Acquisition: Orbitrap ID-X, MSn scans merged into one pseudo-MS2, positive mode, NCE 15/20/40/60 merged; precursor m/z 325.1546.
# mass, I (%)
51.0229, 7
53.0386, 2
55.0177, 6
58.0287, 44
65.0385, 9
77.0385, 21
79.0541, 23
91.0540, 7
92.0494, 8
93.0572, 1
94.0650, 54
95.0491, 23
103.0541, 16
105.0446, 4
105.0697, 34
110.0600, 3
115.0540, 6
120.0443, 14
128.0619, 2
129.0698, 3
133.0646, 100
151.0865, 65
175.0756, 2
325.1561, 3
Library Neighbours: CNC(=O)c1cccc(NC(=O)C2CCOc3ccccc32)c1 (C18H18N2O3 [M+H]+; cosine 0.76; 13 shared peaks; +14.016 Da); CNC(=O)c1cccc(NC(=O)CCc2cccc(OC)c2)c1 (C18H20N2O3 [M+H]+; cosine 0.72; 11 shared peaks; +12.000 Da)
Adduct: [M+H]+
Neutral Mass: 324.1474
Candidate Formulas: C19H20N2O3 (-0.2 ppm), C7H20F4N8S (+1.7 ppm), C14H21ClN6O (+2.4 ppm); 20 CHNOPSFCl formulas within 5 ppm
Formula: C19H20N2O3
Fragments: 151.0865 C8H11N2O+, 133.0646 C9H9O+, 105.0697 C8H9+, 94.0650 C6H8N+, 58.0287 C2H4NO+
Diagnostic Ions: 91.0540 = benzyl/tropylium, 77.0385 = phenyl
Smiles: CNC(=O)c1cccc(NC(=O)CC2OCCc3ccccc32)c1
